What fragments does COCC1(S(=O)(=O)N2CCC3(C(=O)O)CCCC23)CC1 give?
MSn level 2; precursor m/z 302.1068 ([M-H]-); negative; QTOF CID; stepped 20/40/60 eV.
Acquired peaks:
302.108 21 C13H20NO5S-
258.117 100 C12H20NO3S-
174.060 13 C7H12NO2S-
164.039 8 C5H10NO3S-
149.028 11 C5H9O3S-
79.981 2 H2NO2S-
64.971 3 HO2S-
63.963 4 O2S-
CCS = 165.1
